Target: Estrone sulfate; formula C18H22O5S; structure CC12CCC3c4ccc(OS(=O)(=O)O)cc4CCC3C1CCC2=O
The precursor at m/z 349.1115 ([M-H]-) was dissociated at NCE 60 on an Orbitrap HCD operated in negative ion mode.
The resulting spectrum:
above 30% of base peak: 269.1536
5-30%: 145.0655 79.9568
below 5%: 80.9647
